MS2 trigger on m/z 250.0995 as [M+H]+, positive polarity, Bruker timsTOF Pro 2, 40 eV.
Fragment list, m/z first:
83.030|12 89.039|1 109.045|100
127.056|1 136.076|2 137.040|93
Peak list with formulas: 137.040 C8H6FO+, 109.045 C7H6F+. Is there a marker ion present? 109.045 = fluorobenzyl. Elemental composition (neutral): C12H12FN3O2. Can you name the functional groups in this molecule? amide, benzene ring, aryl fluoride. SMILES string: Cc1nc(CNC(=O)c2ccc(F)c(C)c2)no1.
